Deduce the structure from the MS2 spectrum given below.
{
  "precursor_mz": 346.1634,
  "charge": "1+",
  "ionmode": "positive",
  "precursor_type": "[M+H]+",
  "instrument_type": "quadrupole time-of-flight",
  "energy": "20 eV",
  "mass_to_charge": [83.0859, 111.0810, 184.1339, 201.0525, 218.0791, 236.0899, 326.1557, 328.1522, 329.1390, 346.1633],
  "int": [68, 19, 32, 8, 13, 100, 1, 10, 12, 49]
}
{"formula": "C17H22F3NO3", "smiles": "O=C(NCC(O)COc1ccc(C(F)(F)F)cc1)C1CCCCC1"}
